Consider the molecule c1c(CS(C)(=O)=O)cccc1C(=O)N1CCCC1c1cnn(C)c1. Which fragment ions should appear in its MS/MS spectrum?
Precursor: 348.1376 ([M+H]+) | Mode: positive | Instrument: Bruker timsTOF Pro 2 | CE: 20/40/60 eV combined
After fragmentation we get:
89.0386	7	C7H5+
90.0465	35	C7H6+
118.0416	55	C6H4N3+
133.0767	4	C8H9N2+
135.0922	17	C8H11N2+
197.0274	100	C9H9O3S+
199.0248	7
199.0871	12
226.0981	6	C13H12N3O+
240.1133	9	C14H14N3O+
266.0850	28	C13H16NO3S+
348.1379	69	C17H22N3O3S+
Collision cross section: 172.2
